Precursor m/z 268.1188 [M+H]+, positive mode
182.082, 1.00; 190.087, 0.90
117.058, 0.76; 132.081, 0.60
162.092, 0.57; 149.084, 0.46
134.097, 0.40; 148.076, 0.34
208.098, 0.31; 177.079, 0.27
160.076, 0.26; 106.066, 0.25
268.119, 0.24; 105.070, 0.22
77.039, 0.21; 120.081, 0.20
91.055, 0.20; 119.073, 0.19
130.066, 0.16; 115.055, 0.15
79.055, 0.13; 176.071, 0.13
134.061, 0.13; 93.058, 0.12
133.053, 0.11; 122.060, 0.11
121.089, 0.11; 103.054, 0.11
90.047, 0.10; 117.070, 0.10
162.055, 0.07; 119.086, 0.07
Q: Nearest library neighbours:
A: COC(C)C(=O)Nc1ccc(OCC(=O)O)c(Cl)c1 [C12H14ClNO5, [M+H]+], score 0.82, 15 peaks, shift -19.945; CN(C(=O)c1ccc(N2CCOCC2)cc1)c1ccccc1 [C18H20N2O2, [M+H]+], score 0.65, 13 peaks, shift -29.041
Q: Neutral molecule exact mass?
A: 267.1107
Q: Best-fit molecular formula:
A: C13H17NO5
Q: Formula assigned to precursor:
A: C13H18NO5+
Q: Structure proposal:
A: COC(C)C(=O)Nc1ccc(OCC(=O)O)cc1C
Q: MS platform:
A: Bruker timsTOF Pro 2
Q: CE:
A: stepped 20/40/60 eV
Q: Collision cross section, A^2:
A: 163.3
